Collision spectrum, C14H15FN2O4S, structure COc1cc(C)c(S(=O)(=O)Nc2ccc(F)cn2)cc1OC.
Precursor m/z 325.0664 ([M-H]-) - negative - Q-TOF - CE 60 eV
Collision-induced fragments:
+++, > 30 % | 108.022	111.037 [C5H4FN2-]	120.022	135.046	136.016	156.046	183.057
++, 5–30 % | 84.026	118.030	128.050	141.046	146.025	151.040	177.036	184.041	211.051
Collision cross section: 171.6
